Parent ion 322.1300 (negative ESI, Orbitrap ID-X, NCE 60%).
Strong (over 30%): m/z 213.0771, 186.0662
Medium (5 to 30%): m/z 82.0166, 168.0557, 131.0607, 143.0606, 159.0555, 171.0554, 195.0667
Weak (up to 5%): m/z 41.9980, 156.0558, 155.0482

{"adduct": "[M-H]-", "formula": "C17H17N5O2", "smiles": "Cc1noc(C)c1CN1CC(O)=C(c2nc3ccccc3[nH]2)C1=N"}
